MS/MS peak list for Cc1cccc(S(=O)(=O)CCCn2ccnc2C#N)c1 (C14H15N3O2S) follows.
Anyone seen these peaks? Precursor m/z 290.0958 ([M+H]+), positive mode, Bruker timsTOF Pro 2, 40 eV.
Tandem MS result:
ABUNDANT, over 30%: 91.055 [C7H7+]
LESS ABUNDANT, 5 to 30%: 139.022 [C7H7OS+], 155.017 [C7H7O2S+]
LOW ABUNDANCE, up to 5%: 111.026 [C6H7S+], 197.064 [C10H13O2S+]
